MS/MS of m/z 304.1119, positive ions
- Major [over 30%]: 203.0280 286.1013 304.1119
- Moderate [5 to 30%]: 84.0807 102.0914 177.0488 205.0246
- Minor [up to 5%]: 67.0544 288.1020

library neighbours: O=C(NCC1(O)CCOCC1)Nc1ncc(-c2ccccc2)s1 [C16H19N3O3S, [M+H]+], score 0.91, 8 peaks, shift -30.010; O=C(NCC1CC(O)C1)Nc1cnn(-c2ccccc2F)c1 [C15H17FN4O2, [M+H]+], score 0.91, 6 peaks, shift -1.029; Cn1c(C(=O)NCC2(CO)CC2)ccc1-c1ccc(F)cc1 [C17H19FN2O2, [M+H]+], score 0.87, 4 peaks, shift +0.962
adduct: [M+H]+
candidate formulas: C15H17N3O2S (+1.6 ppm), C13H19FNO4P (+3.5 ppm), C12H16ClF2N5 (-5.3 ppm), C10H17F4N3OS (+5.9 ppm), C7H16ClF2N7O2 (+8.0 ppm); 45 CHNOPSFCl formulas within 10 ppm
formula: C15H17N3O2S
fragments: 286.1013 C15H16N3OS+, 203.0280 C10H7N2OS+, 84.0807 C5H10N+
neutral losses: H2O (water) to 286.1013
name: 3-(2-cyclopropyl-2-hydroxyethyl)-1-(3-phenyl-1,2-thiazol-5-yl)urea
smiles: O=C(NCC(O)C1CC1)Nc1cc(-c2ccccc2)ns1
instrument: Bruker timsTOF Pro 2
collision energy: 20 eV
ccs: 173.2
